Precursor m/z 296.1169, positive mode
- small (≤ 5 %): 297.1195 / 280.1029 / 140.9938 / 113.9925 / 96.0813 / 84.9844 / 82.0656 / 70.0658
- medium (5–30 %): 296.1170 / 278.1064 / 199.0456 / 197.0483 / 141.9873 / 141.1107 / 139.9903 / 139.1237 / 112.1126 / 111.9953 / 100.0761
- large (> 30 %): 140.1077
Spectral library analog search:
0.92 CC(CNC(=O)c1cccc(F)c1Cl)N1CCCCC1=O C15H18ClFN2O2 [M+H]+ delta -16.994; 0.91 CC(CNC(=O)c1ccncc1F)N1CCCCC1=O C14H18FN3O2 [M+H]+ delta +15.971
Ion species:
[M+H]+
Elemental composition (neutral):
C14H18ClN3O2
Top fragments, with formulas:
197.0483 C9H10ClN2O+; 140.1077 C8H14NO+; 139.9903 C6H3ClNO+
Propose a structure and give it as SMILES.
CC(CNC(=O)c1ccncc1Cl)N1CCCCC1=O
Compound:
3-chloro-N-[2-(2-oxopiperidin-1-yl)propyl]pyridine-4-carboxamide
MS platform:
Bruker timsTOF Pro 2
Which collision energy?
20/40/60 eV combined
CCS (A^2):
166.5
